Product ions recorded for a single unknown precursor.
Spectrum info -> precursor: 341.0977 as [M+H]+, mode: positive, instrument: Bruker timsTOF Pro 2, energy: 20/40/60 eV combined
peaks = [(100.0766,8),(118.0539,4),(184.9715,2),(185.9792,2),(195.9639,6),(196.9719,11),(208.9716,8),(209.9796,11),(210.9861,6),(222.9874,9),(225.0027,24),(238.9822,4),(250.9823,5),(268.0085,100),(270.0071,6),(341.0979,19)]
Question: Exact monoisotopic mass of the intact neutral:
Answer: 340.0899
Question: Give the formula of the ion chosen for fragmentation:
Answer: C14H22BrN4O+
Question: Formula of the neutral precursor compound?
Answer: C14H21BrN4O
Question: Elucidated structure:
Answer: CCN(CC)C(=O)N1CCCC(c2ncc(Br)cn2)C1
